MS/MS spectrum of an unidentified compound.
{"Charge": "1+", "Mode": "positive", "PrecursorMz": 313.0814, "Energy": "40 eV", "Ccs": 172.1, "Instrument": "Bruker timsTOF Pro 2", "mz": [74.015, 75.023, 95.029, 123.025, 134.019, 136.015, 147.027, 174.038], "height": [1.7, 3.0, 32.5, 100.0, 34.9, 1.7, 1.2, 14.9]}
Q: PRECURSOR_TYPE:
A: [M+H]+
Q: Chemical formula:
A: C17H13FN2OS
Q: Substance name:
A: 4-fluoro-N-[(4-phenyl-1,3-thiazol-2-yl)methyl]benzamide
Q: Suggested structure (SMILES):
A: c1cc(C(=O)NCc2nc(-c3ccccc3)cs2)ccc1F
